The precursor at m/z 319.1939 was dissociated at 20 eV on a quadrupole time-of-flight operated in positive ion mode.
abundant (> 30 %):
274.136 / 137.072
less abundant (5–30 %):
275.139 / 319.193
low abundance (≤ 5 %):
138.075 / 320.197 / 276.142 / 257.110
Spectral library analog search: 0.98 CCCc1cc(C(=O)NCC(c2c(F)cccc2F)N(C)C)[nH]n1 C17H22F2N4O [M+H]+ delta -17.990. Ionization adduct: [M+H]+. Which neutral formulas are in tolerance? C17H23FN4O (+3.2 ppm), C17H31FS2 (+4.7 ppm), C16H27FO5 (+7.5 ppm); 18 CHNOPSFCl formulas within 10 ppm. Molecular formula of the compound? C17H23FN4O. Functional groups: amide; tertiary amine; benzene ring; pyrazole; aryl fluoride. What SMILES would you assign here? Fc1cccc(C(CNC(=O)c2cc(CCC)[nH]n2)N(C)C)c1.
